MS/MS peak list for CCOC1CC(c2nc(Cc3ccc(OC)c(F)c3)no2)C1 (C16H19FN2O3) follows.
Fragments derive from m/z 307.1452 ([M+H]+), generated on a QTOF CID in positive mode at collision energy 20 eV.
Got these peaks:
99.045 97
139.056 847 C8H8FO+
150.059 32 C8H7FN2+
181.078 999 C9H10FN2O+
207.057 119 C10H8FN2O2+
233.110 103 C13H14FN2O+
261.104 55 C14H14FN2O2+
307.146 221 C16H20FN2O3+
Collision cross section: 165.5
